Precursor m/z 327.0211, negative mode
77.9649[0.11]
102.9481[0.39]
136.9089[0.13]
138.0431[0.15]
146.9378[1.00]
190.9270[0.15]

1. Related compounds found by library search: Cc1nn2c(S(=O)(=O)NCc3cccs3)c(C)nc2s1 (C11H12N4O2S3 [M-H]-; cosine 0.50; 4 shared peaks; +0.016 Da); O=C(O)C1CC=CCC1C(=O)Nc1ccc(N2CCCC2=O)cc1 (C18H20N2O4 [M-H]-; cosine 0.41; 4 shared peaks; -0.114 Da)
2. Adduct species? [M-H]-
3. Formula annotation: C13H13ClN2O4S
4. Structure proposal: CC1=NS(=O)(=O)N(C)C=C1C(=O)OCc1ccccc1Cl
5. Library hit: 2-CHLOROBENZYL 2,5-DIMETHYL-2H-1,2,6-THIADIAZINE-4-CARBOXYLATE 1,1-DIOXIDE
6. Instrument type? Orbitrap ID-X
7. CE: 30% (normalized)
